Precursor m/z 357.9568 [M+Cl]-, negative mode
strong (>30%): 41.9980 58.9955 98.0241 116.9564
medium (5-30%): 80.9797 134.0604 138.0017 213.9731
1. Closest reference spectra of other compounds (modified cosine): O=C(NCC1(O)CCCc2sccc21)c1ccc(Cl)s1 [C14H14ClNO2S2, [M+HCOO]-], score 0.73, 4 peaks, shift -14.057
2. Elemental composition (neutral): C11H14ClNO2S3
3. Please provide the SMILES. O=C(NCC1(O)CSCCSC1)c1ccc(Cl)s1
4. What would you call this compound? 5-Chloro-N-[(6-hydroxy-1,4-dithiepan-6-yl)methyl]thiophene-2-carboxamide
5. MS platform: Orbitrap ID-X
6. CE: NCE 60
